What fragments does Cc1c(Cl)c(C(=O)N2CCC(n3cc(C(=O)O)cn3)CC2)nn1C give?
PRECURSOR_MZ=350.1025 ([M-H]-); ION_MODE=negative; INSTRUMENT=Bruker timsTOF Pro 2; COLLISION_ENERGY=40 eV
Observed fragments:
strong (>30%): 121.076 [C7H9N2-] 291.089
medium (5-30%): 67.030 [C3H3N2-] 187.075 198.046 202.096 306.114 [C14H17ClN5O-]
